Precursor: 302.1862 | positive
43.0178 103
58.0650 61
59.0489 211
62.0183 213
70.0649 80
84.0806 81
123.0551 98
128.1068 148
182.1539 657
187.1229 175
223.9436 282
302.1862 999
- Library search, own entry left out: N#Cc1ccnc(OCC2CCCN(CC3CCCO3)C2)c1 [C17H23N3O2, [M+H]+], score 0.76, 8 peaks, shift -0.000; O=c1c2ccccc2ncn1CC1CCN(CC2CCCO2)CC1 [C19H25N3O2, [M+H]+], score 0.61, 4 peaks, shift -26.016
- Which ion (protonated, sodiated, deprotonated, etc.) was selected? [M+H]+
- Determine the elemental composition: C17H23N3O2
- For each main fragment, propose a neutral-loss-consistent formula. 187.1229 C12H15N2+; 84.0806 C5H10N+; 70.0649 C4H8N+; 59.0489 C3H7O+; 58.0650 C3H8N+; 43.0178 C2H3O+
- Which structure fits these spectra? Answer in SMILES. CCOCC(=O)N1CC(n2c(C(C)C)nc3ccccc32)C1
- Instrument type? Orbitrap ID-X, MSn scans merged into one pseudo-MS2
- CE: stepped or merged NCE 20/30/40/45/60
